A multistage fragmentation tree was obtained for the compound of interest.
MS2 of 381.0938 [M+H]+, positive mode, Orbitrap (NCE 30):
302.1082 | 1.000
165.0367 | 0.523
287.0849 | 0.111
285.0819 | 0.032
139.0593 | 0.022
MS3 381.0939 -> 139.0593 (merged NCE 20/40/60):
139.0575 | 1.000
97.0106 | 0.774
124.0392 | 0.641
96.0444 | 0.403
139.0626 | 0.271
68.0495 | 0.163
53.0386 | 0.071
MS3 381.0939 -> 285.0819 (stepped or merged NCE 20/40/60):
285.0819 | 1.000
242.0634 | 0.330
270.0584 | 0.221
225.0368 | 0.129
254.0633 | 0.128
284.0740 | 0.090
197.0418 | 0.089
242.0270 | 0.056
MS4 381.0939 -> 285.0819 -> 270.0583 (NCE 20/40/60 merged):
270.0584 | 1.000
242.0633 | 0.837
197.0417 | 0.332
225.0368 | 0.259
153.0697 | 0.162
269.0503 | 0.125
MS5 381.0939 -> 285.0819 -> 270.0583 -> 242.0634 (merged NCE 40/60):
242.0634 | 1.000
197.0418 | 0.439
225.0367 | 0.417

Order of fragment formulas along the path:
C17H21N2O4S2+ -(CH6NO2S)-> C16H15NO2S+ -(CH3)-> C15H12NO2S+ -(CO)-> C14H12NOS+
{"formula": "C17H20N2O4S2", "smiles": "COc1ccc(NC(=O)c2csc3c2CCCC3)cc1NS(C)(=O)=O"}
